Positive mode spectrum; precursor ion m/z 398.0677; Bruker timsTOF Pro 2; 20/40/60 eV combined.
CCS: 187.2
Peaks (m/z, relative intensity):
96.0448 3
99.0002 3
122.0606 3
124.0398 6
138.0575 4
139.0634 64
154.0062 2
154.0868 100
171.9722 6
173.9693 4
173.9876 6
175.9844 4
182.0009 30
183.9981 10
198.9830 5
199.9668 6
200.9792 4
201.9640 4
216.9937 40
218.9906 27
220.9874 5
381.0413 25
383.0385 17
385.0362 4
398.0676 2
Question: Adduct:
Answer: [M+H]+
Question: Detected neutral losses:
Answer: H3N (ammonia) to 381.0413
Question: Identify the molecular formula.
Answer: C17H17Cl2N3O4
Question: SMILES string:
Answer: c1(OC)ccc(OC)cc1NC(=O)CNc1cc(C(N)=O)c(Cl)cc1Cl
